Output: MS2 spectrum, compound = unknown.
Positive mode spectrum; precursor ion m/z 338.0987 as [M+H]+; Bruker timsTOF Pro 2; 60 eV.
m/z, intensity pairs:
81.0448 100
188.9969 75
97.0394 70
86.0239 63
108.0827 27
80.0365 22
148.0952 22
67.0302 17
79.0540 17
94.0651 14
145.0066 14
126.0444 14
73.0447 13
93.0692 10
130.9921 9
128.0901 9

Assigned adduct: [M+H]+. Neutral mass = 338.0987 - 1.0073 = 337.0914 Da.
Even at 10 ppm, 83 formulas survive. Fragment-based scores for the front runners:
C11H15F3N5O2P -0.4 ppm, 83%
C10H11F4N7O2 +1.2 ppm, 91%
C12H17F2N3O4S +1.9 ppm, 98%
C7H12F5N7O3 -2.2 ppm, 98%
The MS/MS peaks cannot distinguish C12H17F2N3O4S from C7H12F5N7O3. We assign C12H17F2N3O4S (+1.9 ppm error, RDBE 5).
Sub-formulas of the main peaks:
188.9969 C5H5N2O4S+, loss of C7H13F2N
145.0066 C4H5N2O2S+, loss of C8H13F2NO2
97.0394 C4H5N2O+, loss of C8H13F2NO3S
93.0692 C7H9+, loss of C5H9F2N3O4S
81.0448 C4H5N2+, loss of C8H13F2NO4S
79.0540 C6H7+, loss of C6H11F2N3O4S
73.0447 C4H6F+, loss of C8H12FN3O4S
Suggested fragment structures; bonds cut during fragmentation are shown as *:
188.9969 *S(=O)(=O)c1cnn(CC(=O)O)c1
145.0066 *Cn1cc(S(*)(=O)=O)cn1
81.0448 *Cn1cc(*)cn1
Final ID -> CC1CN(S(=O)(=O)c2cnn(CC(=O)O)c2)CC(C)C1(F)F | C12H17F2N3O4S
